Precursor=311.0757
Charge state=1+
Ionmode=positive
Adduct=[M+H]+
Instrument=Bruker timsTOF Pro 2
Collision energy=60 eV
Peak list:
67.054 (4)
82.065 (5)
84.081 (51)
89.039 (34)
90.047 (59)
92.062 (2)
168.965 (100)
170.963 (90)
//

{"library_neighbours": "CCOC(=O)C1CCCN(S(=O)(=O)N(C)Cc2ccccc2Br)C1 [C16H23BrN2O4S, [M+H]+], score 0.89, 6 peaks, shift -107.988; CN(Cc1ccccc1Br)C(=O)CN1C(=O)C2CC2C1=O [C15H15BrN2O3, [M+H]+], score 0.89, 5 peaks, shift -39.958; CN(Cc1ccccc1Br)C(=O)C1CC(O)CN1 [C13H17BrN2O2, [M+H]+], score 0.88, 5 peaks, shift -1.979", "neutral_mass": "310.0681", "formula": "C14H19BrN2O", "rdbe": "6", "smiles": "CN(C(=O)Cc1ccccc1Br)C1CCNCC1", "name": "2-(2-bromophenyl)-N-methyl-N-(piperidin-4-yl)acetamide"}
